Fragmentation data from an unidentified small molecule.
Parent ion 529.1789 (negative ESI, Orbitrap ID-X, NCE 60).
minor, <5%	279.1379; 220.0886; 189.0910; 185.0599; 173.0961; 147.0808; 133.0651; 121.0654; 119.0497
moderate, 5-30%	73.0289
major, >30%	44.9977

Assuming [M+HCOO]-, subtracting the adduct gives 529.1789 - 44.9982 = 484.1807 Da for the neutral.
Formula: C25H31ClF2O5, -4.4 ppm, RDBE 9 (one of 167 candidates at 5 ppm).
The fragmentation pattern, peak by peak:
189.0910 C12H13O2-, loss of C14H19ClF2O5
73.0289 C3H5O2-, loss of C23H27ClF2O5
44.9977 CHO2-, loss of C25H31ClF2O5
Fragmentation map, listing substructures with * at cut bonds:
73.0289 *OC(=O)CC
What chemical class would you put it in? Lipids and lipid-like molecules > Steroids and steroid derivatives > Pregnane steroids
Spectrum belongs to Halobetasol propionate (C25H31ClF2O5); structure given as O(C(=O)CC)C1(C(=O)CCl)C(C)CC2C3CC(F)C4=CC(=O)C=CC4(C)C3(F)C(O)CC21C.
